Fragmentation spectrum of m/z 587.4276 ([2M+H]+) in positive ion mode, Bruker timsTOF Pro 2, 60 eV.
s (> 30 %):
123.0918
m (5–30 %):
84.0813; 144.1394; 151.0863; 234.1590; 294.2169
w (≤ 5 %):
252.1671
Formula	C16H27N3O2
Fragments	234.1590 C13H20N3O+, 151.0863 C8H11N2O+, 144.1394 C8H18NO+, 123.0918 C7H11N2+, 84.0813 C5H10N+
Diagnostic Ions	84.0813 = tetrahydropyridinium (piperidine type)
Smiles	Cc1n[nH]c(C)c1C(C)C(=O)N1CCC(OC(C)C)CC1
Name	2-(3,5-dimethyl-1H-pyrazol-4-yl)-1-[4-(propan-2-yloxy)piperidin-1-yl]propan-1-one
